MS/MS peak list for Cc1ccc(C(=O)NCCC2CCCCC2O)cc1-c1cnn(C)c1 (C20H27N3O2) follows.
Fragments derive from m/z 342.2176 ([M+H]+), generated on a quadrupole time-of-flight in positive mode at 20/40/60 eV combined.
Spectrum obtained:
≤ 5 % | 342.2179, 170.0844, 155.0630, 154.0659, 143.0737, 127.0551, 117.0706, 115.0549, 103.0548
5–30 % | 216.1141, 173.1080, 171.0925, 156.0691, 144.0815, 130.0661
> 30 % | 324.2076, 199.0878
CCS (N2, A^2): 192.9
